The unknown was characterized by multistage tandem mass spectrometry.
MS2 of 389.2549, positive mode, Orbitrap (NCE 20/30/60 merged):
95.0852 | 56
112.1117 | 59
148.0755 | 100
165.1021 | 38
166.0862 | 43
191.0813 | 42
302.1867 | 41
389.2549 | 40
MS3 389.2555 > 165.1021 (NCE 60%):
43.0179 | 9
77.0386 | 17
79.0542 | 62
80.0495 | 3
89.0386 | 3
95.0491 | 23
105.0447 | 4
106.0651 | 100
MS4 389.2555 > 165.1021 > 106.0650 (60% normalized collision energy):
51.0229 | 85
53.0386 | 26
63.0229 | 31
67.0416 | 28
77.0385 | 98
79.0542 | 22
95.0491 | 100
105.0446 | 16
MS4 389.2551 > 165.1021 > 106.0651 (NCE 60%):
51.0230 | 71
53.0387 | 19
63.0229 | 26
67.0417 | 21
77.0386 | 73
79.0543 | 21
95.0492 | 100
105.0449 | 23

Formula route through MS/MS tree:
C21H33N4O3+ -(C12H20N2O2)-> C9H13N2O+ -(C2H5NO)-> C7H8N+
C21H33N4O3+ -(C12H20N2O2)-> C9H13N2O+ -(C2H5NO)-> C7H8N+
adduct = [M+H]+
formula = C21H32N4O3
smiles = CC(=O)Nc1cccc(CNC(=O)NCC2(N3CCOCC3)CCCCC2)c1
